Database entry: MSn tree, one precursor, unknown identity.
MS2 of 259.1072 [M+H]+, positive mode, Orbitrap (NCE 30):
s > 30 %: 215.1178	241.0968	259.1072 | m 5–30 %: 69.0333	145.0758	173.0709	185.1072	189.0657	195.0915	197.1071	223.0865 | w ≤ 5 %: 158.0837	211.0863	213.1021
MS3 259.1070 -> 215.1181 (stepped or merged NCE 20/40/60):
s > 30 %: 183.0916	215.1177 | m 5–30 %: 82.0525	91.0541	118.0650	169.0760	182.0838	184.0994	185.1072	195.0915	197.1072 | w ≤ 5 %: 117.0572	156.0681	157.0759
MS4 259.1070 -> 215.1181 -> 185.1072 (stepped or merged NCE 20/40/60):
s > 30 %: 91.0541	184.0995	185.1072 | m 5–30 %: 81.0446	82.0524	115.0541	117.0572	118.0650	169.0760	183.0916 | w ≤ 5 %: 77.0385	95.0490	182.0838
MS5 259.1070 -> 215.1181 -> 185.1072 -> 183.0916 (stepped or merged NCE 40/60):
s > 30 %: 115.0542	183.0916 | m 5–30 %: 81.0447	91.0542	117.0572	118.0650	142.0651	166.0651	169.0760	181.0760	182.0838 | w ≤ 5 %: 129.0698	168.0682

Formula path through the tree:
C14H15N2O3+ -(CO2)-> C13H15N2O+ -(CH2O)-> C12H13N2+ -(H2)-> C12H11N2+
What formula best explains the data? C14H14N2O3. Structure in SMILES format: O=C(O)C1CCOC1c1nccn1-c1ccccc1.
